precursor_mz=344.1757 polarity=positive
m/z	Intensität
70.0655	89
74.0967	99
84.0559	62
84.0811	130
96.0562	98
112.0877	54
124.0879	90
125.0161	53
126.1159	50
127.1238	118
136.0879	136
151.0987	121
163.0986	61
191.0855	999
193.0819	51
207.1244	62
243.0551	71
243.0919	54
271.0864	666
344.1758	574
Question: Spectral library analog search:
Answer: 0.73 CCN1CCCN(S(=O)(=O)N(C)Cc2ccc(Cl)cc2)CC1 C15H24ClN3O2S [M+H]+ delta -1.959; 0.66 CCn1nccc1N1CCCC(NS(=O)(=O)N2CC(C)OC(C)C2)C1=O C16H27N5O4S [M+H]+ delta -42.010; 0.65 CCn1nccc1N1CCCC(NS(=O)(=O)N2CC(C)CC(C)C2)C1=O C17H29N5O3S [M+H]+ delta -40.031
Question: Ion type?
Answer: [M+H]+
Question: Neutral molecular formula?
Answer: C14H25N5O3S
Question: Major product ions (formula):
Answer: 271.0864 C10H15N4O3S+, 191.0855 C7H15N2O2S+, 136.0879 C7H10N3+
Question: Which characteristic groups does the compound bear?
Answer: lactam, sulfonamide, pyrazole
Question: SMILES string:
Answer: CCN(CC)S(=O)(=O)NC1CCCN(c2ccnn2CC)C1=O
Question: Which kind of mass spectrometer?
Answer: Bruker timsTOF Pro 2
Question: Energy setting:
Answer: 20/40/60 eV combined
Question: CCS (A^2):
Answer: 177.2
